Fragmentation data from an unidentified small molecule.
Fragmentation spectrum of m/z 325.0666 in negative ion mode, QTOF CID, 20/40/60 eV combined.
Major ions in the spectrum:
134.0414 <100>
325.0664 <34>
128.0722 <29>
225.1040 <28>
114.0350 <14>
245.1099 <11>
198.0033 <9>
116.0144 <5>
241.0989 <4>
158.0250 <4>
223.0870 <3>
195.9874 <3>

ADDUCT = [M-H]-
FORMULA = C14H15FN2O4S
SMILES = C1CC(C(=O)O)N(S(=O)(=O)Cc2cc(C#N)ccc2F)C1C
